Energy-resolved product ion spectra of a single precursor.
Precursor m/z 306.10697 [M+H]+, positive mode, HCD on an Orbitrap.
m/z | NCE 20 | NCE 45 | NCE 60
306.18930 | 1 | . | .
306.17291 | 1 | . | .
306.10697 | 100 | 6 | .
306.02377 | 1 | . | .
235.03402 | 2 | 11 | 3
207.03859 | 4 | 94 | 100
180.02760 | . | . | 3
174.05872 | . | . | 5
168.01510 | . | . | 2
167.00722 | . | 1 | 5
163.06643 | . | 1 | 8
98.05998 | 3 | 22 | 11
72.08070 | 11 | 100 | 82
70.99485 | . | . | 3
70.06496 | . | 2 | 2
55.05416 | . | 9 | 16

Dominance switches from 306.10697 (C15H17FN3OS+) to 207.03859 (C10H8FN2S+) across the collision energy range.
{"formula": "C15H16FN3OS", "smiles": "O=C(Cc1csc(Nc2ccc(F)cc2)n1)N1CCCC1"}
